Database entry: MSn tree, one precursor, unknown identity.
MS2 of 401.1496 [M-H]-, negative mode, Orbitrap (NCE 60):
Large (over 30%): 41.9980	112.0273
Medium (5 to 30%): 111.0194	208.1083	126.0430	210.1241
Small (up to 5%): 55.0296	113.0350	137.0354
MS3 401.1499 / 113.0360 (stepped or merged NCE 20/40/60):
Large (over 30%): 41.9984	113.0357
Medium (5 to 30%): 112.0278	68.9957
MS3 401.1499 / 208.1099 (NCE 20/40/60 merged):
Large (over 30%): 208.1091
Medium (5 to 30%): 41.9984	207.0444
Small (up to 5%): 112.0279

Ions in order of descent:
C19H22ClN6O2-, minus C15H17ClN4 gives C4H5N2O2-
C19H22ClN6O2-, minus C9H8ClN3 gives C10H14N3O2-
1. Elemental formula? C19H23ClN6O2
2. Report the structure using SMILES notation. Cn1c(CN2CCC(C3(C)NC(=O)NC3=O)CC2)nnc1-c1ccc(Cl)cc1
